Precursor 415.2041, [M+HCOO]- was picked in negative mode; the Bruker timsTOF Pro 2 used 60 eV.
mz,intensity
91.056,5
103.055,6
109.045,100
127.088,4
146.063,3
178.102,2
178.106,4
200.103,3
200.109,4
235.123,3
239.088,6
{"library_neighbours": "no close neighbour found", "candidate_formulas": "C22H27FN2O2 (+0.7 ppm), C17H33F2O4P (-6.9 ppm), C11H27FN8O5 (-8.0 ppm); 52 CHNOPSFCl formulas within 10 ppm", "formula": "C22H27FN2O2", "fragments": "200.109 C13H14NO-; 109.045 C7H6F-; 103.055 C8H7-; 91.056 C7H7-", "smiles": "CC(=O)NC(Cc1ccccc1)C(=O)NC(Cc1ccc(F)cc1)C(C)C"}
